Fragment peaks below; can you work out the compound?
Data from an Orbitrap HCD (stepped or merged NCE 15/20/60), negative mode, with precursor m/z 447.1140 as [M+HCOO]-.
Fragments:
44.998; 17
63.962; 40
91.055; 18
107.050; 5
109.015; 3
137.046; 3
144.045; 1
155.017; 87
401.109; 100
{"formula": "C19H19FN4O3S", "smiles": "c1cc(C)ccc1S(=O)(=O)CCC(=O)Nc1ncn(Cc2cccc(F)c2)n1"}
